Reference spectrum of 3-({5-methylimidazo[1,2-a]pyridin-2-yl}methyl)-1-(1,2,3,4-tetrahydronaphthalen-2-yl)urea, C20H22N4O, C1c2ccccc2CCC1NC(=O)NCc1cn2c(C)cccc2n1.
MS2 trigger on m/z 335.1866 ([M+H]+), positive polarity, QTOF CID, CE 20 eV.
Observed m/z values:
145.0766:26[C9H9N2+] 162.1034:100[C9H12N3+] 188.0826:24[C10H10N3O+] 335.1872:10[C20H23N4O+]
